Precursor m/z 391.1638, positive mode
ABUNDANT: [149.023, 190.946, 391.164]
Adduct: [M+Na]+
Candidate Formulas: C16H27F3N2O2S (+0.1 ppm), C21H24N2O4 (+2.6 ppm), C15H26F2N2O6 (-3.6 ppm), C11H22F6N6O (-3.7 ppm), C21H24F4O (-4.8 ppm); 34 CHNOPSFCl formulas within 5 ppm
Formula: C21H24N2O4
Smiles: CC1(C)OC(C(=O)NCc2ccccc2)C(C(=O)NCc2ccccc2)O1
Instrument: Orbitrap ID-X
Collision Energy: 45% (normalized)
